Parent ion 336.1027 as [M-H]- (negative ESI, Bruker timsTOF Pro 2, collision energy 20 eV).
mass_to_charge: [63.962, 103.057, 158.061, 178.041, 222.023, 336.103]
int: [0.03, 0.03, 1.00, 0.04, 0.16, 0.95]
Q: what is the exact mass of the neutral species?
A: 337.1096
Q: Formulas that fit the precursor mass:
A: C15H19N3O4S (+1.0 ppm), C16H15N7S (-2.9 ppm), C13H24NO5PS (-3.9 ppm), C16H20FN3S2 (+5.1 ppm), C15H22ClF2NOS (+6.3 ppm); 67 CHNOPSFCl formulas within 10 ppm
Q: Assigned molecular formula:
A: C15H19N3O4S
Q: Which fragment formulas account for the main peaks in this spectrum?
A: 222.023 C10H8NO3S-; 158.061 C10H8NO-; 63.962 O2S-
Q: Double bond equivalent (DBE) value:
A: 8
Q: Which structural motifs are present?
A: amide; sulfonamide; benzene ring
Q: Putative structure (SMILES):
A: CC(NS(=O)(=O)Cc1cc(-c2ccccc2)no1)C(=O)N(C)C
